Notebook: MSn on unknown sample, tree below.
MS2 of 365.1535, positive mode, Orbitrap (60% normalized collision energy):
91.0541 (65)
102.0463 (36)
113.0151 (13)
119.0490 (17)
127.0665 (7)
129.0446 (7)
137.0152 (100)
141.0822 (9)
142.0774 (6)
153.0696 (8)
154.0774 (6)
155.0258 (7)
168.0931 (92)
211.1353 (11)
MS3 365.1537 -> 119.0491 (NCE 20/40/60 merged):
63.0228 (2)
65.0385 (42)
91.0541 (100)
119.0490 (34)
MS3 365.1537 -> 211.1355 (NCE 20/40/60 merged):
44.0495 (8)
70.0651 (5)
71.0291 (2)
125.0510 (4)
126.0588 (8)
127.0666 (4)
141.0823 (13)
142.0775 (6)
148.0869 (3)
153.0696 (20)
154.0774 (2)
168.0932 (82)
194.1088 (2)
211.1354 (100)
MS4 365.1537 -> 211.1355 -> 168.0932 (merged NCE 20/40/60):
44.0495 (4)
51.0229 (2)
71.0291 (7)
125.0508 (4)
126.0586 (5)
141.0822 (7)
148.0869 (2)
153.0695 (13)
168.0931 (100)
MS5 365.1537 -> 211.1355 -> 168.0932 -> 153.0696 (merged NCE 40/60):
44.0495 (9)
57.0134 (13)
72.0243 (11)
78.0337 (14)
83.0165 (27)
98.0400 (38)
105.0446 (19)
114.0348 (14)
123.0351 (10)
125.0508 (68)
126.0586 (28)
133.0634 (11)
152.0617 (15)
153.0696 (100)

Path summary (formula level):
C18H23ClFN4O+ -(C10H16ClFN4)-> C8H7O+
C18H23ClFN4O+ -(C8H7ClO)-> C10H16FN4+ -(C2H5N)-> C8H11FN3+ -(CH3)-> C7H8FN3+
1. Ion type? [M+H]+
2. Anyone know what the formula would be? C18H22ClFN4O
3. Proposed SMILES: C1CN(C(CO)c2ccc(Cl)cc2)CCN1c1ncnc(CC)c1F
